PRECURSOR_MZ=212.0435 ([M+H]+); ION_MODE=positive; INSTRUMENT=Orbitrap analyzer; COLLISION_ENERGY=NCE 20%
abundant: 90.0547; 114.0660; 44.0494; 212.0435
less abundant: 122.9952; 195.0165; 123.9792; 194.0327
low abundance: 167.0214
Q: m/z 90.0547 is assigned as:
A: C3H8NO2+
Q: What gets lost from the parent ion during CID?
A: H3O4P (phosphoric acid) to 114.0660
Q: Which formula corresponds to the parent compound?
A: C4H10N3O5P
Q: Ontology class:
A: Carboxylic acids and derivatives / Amino acids, peptides, and analogues
Q: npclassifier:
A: Amino acids and Peptides > Small peptides
Q: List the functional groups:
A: carboxylic acid, guanidine
Q: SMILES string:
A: CN(CC(=O)O)C(N)=NP(=O)(O)O
Q: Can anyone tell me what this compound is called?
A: Phosphocreatine
Q: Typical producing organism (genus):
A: Homo
